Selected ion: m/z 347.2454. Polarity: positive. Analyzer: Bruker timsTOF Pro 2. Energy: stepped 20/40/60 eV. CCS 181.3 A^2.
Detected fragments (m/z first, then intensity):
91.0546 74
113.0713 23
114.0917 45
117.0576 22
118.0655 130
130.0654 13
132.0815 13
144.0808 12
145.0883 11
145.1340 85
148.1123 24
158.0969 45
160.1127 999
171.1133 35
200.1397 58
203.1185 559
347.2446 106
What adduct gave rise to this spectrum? [M+H]+. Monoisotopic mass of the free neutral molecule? 346.2369. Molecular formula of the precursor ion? C19H31N4O2+. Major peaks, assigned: 203.1185 C12H15N2O+, 200.1397 C9H18N3O2+, 160.1127 C11H14N+, 158.0969 C11H12N+, 145.1340 C7H17N2O+, 118.0655 C8H8N+, 114.0917 C6H12NO+, 91.0546 C7H7+. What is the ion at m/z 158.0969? C11H12N+. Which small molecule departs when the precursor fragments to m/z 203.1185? C7H16N2O. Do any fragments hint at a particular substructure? 91.0546 = benzyl/tropylium. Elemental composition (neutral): C19H30N4O2. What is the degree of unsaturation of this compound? 7. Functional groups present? tertiary amine; aniline nitrogen; urea; benzene ring; morpholine; pyrrolidine. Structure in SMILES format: O1CCN(CCN(C)C(=O)NCc2ccccc2N2CCCC2)CC1.
